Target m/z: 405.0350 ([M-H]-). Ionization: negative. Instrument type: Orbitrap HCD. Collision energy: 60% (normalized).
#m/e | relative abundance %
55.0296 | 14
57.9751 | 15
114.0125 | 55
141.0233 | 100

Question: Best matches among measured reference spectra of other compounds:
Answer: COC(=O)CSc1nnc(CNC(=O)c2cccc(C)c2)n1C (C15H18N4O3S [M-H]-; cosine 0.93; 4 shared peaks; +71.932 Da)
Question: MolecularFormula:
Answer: C18H16Cl2N4OS
Question: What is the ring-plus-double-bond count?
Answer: 12
Question: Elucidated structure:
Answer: Cn1c(CNC(=O)c2ccccc2)nnc1SCc1ccc(Cl)c(Cl)c1
Question: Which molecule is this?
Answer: N-({5-[(3,4-dichlorobenzyl)sulfanyl]-4-methyl-4H-1,2,4-triazol-3-yl}methyl)benzamide
